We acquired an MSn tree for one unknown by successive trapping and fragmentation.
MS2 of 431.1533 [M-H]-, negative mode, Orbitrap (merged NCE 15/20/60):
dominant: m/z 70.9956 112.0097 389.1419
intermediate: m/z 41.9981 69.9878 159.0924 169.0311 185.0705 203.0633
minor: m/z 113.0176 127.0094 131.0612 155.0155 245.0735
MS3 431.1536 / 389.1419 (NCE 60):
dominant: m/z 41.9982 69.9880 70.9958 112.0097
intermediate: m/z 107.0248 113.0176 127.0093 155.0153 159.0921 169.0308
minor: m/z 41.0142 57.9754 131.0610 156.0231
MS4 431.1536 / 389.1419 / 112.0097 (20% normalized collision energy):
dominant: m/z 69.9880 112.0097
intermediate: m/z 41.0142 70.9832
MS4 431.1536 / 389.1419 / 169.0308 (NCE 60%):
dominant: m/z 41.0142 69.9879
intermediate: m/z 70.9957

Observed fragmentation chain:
C24H23N4O2S-, minus C2H2O gives C22H21N4OS-, minus C18H17N2O gives C4H4N2S-
C24H23N4O2S-, minus C2H2O gives C22H21N4OS-, minus C16H14N gives C6H7N3OS-
Question: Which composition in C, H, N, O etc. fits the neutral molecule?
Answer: C24H24N4O2S
Question: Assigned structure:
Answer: CC(=O)N(Cc1ccccc1)c1nc(C)c(C(=O)NCCc2c[nH]c3ccccc23)s1
